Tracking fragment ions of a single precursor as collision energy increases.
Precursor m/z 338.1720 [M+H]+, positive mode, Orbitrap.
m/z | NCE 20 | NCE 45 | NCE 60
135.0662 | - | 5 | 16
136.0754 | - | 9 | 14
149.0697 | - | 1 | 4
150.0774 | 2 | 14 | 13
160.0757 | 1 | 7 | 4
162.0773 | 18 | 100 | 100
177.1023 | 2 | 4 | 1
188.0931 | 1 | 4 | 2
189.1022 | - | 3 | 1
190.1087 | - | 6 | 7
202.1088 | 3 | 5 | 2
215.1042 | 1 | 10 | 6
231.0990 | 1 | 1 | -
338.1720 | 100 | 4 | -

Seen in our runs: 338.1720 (C17H20N7O+) tops the low-energy scan, 162.0773 (C7H8N5+) tops the high-energy scan.
FORMULA: C17H19N7O
SMILES: O=c1cc2c(nn1CC1CN(c3ccc4nnc(C)n4n3)C1)CCC2
